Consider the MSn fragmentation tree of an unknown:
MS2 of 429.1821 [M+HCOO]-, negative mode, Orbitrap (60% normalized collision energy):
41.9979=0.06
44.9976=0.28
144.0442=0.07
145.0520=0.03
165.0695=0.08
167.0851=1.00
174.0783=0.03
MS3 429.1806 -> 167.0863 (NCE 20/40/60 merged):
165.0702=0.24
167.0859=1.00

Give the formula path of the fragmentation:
C26H25N2O4- -(C13H14N2O4)-> C13H11-
1. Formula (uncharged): C25H24N2O2
2. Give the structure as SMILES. COc1ccc2[nH]cc(CCNC(=O)C(c3ccccc3)c3ccccc3)c2c1
